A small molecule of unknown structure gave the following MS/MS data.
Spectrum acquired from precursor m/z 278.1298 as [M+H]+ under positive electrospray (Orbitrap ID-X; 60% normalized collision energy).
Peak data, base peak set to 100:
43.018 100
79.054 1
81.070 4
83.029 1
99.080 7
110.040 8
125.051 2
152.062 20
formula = C14H16FN3O2
smiles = CC1CC(C)C(C(=O)Nc2n[nH]c3cc(F)ccc23)O1
